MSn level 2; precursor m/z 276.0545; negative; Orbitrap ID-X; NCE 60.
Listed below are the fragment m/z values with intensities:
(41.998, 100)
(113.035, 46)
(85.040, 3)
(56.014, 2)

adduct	[M-H]-
formula	C13H12ClN3O2
precursor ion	C13H11ClN3O2-
fragments	113.035 C4H5N2O2-, 85.040 C3H5N2O-, 41.998 CNO-
diagnostic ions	41.998 = cyanate
rdbe	9
smiles	CN1C(=O)NC(Cc2c[nH]c3c(Cl)cccc23)C1=O
name	Necrostatin 2
